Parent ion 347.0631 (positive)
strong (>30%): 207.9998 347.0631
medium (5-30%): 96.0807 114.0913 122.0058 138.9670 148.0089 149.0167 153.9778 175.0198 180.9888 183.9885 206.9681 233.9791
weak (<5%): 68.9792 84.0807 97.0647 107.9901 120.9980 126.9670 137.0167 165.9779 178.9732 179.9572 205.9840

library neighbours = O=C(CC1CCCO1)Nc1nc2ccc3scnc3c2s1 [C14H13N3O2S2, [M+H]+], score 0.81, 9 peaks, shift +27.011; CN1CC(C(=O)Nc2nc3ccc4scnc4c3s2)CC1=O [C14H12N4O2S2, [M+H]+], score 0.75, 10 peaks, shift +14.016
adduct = [M+H]+
formula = C15H14N4O2S2
smiles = C=CC1OCCC1NC(=O)Nc1nc2ccc3scnc3c2s1
instrument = Orbitrap ID-X, MSn scans merged into one pseudo-MS2
collision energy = stepped or merged NCE 15/20/30/40/60
